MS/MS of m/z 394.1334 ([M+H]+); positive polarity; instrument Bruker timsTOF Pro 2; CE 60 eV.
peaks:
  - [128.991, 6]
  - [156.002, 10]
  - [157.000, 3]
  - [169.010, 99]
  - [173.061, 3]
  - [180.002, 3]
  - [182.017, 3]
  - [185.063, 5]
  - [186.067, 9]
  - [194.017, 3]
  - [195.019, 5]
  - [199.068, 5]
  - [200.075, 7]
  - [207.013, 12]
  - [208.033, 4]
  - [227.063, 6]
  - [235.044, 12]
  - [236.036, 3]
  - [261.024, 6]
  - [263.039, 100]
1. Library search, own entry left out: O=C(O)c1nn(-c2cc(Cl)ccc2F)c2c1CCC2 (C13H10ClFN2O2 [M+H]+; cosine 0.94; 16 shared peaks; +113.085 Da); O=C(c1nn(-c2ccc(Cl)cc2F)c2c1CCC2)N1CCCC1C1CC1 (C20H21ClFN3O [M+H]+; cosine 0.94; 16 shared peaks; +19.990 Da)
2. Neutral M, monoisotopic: 393.1255
3. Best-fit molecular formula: C19H21ClFN3O3
4. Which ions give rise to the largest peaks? 263.039 C13H9ClFN2O+, 235.044 C12H9ClFN2+, 207.013 C10H5ClFN2+, 200.075 C12H9FN2+, 186.067 C10H8N3O+
5. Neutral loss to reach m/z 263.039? C6H13NO2
6. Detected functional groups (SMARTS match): amide; methoxy; benzene ring; pyrrolidine; pyrazole; aryl fluoride; aryl chloride
7. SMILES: COC1CN(C(=O)c2nn(-c3cccc(Cl)c3F)c3c2CCC3)CC1OC
